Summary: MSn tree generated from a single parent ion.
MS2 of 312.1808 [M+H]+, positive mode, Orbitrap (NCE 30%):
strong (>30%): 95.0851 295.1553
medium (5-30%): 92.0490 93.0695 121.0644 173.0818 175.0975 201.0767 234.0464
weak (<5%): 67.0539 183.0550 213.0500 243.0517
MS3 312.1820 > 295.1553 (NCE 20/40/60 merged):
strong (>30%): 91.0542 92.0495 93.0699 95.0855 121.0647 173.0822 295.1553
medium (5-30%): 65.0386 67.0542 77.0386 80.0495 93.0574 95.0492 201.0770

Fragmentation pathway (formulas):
C17H22N5O+ -(H3N)-> C17H19N4O+
Empirical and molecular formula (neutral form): C17H21N5O
Name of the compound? rac-(1R,5R,6S)-6-amino-N-{1-[(pyridin-3-yl)methyl]-1H-pyrazol-4-yl}bicyclo[3.2.0]heptane-3-carboxamide
What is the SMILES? C1(N)CC2CC(C(=O)Nc3cnn(Cc4cccnc4)c3)CC12
